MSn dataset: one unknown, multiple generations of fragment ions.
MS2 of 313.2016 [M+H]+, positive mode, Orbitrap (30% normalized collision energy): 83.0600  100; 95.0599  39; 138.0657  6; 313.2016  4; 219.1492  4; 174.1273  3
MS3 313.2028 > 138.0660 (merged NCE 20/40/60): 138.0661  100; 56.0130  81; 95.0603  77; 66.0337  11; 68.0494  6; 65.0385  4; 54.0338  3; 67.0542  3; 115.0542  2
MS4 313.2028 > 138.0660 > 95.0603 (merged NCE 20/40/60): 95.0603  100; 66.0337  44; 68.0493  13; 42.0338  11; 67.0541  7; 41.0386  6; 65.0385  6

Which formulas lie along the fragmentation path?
C18H25N4O+ -(C12H17N)-> C6H8N3O+ -(CHNO)-> C5H7N2+
Formula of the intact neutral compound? C18H24N4O. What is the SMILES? Cc1[nH]ncc1CNC(=O)NC1CCC(c2ccccc2)CC1. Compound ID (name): 3-[(3-methyl-1H-pyrazol-4-yl)methyl]-1-(4-phenylcyclohexyl)urea.
